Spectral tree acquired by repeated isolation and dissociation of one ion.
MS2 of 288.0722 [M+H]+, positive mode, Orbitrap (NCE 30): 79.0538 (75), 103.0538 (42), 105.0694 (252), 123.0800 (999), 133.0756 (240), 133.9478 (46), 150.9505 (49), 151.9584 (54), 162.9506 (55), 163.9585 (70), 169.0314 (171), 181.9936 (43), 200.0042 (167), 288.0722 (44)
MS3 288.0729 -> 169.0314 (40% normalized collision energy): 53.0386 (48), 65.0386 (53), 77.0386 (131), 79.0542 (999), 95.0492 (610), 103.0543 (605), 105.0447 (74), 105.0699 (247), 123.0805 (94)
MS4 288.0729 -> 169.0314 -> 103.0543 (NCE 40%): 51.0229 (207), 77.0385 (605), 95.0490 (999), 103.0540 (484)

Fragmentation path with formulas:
C12H18NO3S2+ -(C4H9NOS)-> C8H9O2S+ -(H2O2S)-> C8H7+
Question: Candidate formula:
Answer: C12H17NO3S2
Question: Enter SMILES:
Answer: CCc1cccc(S(=O)(=O)N=S2(=O)CCCC2)c1
